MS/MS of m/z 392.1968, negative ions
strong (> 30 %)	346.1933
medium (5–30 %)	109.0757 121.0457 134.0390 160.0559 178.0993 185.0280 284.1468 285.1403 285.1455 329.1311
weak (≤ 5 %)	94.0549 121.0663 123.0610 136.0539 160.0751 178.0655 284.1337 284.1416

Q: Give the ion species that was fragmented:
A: [M+HCOO]-
Q: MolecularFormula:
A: C19H26FN3O2
Q: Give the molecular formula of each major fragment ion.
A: 346.1933 C19H25FN3O2-; 160.0559 C10H7FN-; 123.0610 C8H8F-; 121.0457 C8H6F-; 109.0757 C6H9N2-
Q: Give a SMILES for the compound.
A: CC1CC(NC(=O)N2CC(O)CC2c2cccc(F)c2)CN1C1CC1
Q: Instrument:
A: Bruker timsTOF Pro 2
Q: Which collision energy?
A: 20/40/60 eV combined
Q: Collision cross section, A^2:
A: 194.6
